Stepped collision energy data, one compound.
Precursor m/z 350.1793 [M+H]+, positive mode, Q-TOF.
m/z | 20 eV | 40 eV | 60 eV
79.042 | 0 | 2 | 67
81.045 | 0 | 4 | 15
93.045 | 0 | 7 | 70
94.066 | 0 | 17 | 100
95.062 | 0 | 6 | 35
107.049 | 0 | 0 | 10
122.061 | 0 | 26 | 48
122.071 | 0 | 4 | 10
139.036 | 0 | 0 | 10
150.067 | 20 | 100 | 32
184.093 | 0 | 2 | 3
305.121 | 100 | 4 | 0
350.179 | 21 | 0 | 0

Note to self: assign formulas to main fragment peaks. 305.121 C15H15F2N4O+, 150.067 C7H8N3O+, 139.036 C8H5F2+, 122.071 C6H8N3+, 93.045 C5H5N2+, 81.045 C4H5N2+. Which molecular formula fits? C17H21F2N5O. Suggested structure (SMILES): CN(C)c1ccc(C(=O)NCC(c2c(F)cccc2F)N(C)C)nn1.
